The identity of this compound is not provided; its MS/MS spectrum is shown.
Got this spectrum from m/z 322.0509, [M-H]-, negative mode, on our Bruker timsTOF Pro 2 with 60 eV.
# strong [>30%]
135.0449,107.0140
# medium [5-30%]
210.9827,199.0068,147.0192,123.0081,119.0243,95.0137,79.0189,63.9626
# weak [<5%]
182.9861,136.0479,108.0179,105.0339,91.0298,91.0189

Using [M-H]-, the arithmetic 322.0509 + 1.0073 gives 323.0582 Da for M.
Even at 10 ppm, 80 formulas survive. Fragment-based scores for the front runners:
C10H14FN3O6S -1.7 ppm, 100%
C13H13N3O5S +1.8 ppm, 100%
C11H15F2N3O2S2 +2.5 ppm, 100%
C11H18NO6PS -3.3 ppm, 99%
Result: C13H13N3O5S (+1.8 ppm, RDBE 9). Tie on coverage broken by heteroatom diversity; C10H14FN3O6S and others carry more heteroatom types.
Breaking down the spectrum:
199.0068 C8H7O4S-, loss of C5H5N3O
135.0449 C8H7O2-, loss of C5H5N3O3S
107.0140 C6H3O2-, loss of C7H9N3O3S
79.0189 C5H3O-, loss of C8H9N3O4S
63.9626 O2S-, loss of C13H12N3O3
Candidate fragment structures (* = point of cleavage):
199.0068 *S(=O)(=O)c1ccc2c(c1)OCCO2
135.0449 *c1ccc2c(c1)OCCO2
Conclusion: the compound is O=S(=O)(Nc1noc(C2CC2)n1)c1ccc2c(c1)OCCO2, formula C13H13N3O5S.
